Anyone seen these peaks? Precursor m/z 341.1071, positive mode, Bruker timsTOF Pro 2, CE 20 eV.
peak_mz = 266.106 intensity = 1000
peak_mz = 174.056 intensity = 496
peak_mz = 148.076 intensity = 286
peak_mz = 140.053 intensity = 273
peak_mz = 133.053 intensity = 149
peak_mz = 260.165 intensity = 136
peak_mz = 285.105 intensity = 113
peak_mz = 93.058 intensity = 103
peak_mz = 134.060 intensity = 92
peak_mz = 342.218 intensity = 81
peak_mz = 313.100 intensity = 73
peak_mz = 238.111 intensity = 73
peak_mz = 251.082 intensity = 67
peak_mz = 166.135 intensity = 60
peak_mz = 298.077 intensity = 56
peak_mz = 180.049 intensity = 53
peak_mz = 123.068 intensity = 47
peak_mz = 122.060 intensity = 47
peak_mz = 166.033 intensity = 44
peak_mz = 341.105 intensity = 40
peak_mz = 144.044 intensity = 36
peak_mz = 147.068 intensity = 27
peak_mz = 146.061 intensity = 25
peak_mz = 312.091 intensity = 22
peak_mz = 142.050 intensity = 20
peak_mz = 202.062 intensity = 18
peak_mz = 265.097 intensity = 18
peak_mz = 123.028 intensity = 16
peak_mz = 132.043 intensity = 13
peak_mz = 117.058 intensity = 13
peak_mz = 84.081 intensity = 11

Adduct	[M+H]+
Formula	C17H16N4O2S
Fragments	166.033 C8H8NOS+, 140.053 C7H10NS+, 122.060 C7H8NO+, 93.058 C6H7N+
Smiles	c1ccc(NC(=O)c2cn(-c3ccc(OC)cc3)nn2)cc1SC
